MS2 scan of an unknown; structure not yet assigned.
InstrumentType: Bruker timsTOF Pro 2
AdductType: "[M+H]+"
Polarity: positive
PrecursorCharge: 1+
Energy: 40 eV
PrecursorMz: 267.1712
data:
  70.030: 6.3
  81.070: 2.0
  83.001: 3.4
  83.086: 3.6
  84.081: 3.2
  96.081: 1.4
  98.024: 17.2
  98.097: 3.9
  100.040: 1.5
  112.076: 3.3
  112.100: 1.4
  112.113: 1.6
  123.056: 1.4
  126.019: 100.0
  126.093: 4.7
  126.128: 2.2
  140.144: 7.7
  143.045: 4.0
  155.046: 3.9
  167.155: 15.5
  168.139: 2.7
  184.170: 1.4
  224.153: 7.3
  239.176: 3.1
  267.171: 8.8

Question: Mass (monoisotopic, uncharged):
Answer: 266.1630
Question: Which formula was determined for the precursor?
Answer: C14H23N2O3+
Question: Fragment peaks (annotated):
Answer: 224.153 C12H20N2O2+, 143.045 C5H7N2O3+, 140.144 C9H18N+, 126.093 C7H12NO+, 126.019 C5H4NO3+, 98.097 C6H12N+, 98.024 C4H4NO2+, 70.030 C3H4NO+
Question: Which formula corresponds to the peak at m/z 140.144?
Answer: C9H18N+
Question: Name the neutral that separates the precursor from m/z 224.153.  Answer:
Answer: C2H3O
Question: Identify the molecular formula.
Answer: C14H22N2O3
Question: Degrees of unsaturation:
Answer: 5
Question: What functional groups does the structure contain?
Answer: amide; methoxy; piperidine
Question: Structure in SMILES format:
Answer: COc1cc(C(=O)N2CCC(CC(C)C)CC2)on1
